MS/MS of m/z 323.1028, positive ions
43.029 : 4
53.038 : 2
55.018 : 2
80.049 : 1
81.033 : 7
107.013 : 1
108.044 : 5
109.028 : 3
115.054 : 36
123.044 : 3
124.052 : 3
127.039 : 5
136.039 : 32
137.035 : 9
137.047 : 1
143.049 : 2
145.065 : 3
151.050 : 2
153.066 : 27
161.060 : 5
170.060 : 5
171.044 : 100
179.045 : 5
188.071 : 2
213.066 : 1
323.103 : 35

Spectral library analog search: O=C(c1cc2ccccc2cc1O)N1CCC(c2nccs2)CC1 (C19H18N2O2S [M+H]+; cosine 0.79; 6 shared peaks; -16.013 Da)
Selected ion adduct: [M+H]+
Give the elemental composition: C18H14N2O4
Which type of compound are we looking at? Naphthalenes / Naphthalenecarboxylic acids and derivatives
Substructure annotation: amide, phenol, benzene ring
State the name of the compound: Dynasore
In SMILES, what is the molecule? O=C(NN=Cc1ccc(O)c(O)c1)c1cc2ccccc2cc1O
MS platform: Orbitrap ID-X
Energy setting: stepped or merged NCE 20/30/60
